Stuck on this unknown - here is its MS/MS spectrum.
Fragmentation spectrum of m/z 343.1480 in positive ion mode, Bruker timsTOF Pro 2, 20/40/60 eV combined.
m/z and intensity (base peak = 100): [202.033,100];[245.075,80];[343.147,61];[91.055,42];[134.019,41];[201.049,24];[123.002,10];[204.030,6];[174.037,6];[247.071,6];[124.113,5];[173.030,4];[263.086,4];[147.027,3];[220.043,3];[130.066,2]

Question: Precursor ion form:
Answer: [M+H]+
Question: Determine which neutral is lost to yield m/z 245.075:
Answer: C6H10O
Question: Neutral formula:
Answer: C19H22N2O2S
Question: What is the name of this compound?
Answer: 4-(2-benzyl-1,3-thiazole-4-carbonyl)-octahydro-2H-1,4-benzoxazine
Question: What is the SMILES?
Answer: O=C(c1csc(Cc2ccccc2)n1)N1CCOC2CCCCC21
